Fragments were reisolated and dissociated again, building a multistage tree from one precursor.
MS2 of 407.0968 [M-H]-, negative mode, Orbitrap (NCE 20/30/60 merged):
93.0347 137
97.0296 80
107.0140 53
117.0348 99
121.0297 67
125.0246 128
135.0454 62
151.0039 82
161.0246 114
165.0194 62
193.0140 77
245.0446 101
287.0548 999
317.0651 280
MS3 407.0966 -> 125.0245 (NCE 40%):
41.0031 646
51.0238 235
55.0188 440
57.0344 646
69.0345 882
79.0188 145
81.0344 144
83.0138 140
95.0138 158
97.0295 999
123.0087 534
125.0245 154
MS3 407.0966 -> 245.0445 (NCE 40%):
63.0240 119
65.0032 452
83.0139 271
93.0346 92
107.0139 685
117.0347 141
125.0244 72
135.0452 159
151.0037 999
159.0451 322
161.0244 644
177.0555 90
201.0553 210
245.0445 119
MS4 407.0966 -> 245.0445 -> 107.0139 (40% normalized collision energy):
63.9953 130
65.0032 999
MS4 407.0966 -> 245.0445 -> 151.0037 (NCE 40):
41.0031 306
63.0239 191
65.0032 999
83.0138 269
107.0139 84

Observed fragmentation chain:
C19H19O10- -(C13H14O7)-> C6H5O3-
C19H19O10- -(C6H10O5)-> C13H9O5- -(C7H6O3)-> C6H3O2-
C19H19O10- -(C6H10O5)-> C13H9O5- -(C6H6O)-> C7H3O4-
Q: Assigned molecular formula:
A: C19H20O10
Q: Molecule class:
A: Carbohydrates and carbohydrate conjugates
Q: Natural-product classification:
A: Polyketides; Phloroglucinols; Acyl phloroglucinols
Q: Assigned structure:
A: O=C(c1ccc(O)cc1)c1c(O)cc(O)c(C2OC(CO)C(O)C(O)C2O)c1O
Q: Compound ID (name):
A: Iriflophenone 3-C-glucoside
